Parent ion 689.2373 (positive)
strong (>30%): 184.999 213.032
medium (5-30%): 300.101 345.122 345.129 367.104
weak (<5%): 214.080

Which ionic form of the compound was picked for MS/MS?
[2M+H]+
How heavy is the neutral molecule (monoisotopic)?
344.1139
Identify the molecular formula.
C15H21ClN2O5
Q: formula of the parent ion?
C30H43Cl2N4O10+
Major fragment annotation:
345.122 C15H22ClN2O5+, 213.032 C10H10ClO3+
Number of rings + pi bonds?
6
Structural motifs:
amide; methoxy; benzene ring; aryl chloride
Which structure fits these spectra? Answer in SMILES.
CCOc1c(Cl)cc(C(=O)NC(C)(COC)C(N)=O)cc1OC
Which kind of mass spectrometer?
Bruker timsTOF Pro 2
Energy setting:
60 eV
Collision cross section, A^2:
254.1
